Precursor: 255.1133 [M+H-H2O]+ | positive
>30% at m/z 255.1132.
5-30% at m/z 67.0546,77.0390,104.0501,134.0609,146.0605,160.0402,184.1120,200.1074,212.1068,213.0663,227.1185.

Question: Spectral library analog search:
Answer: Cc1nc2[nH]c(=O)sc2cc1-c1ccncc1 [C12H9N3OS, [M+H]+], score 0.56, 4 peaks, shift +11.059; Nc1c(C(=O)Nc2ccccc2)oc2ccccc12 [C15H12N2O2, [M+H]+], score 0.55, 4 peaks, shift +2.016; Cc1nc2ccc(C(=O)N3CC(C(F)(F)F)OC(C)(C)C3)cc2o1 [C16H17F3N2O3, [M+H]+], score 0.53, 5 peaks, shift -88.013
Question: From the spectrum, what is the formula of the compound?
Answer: C15H16N2O3
Question: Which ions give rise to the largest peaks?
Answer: 213.0663 C12H9N2O2+, 200.1074 C13H14NO+, 184.1120 C13H14N+, 104.0501 C7H6N+, 77.0390 C6H5+
Question: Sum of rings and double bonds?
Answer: 9
Question: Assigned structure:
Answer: Cc1ccc(C(=O)O)cc1NC(=O)C1(C#N)CCCC1
Question: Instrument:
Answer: Bruker timsTOF Pro 2
Question: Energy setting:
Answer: 20/40/60 eV combined
Question: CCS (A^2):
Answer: 161.2
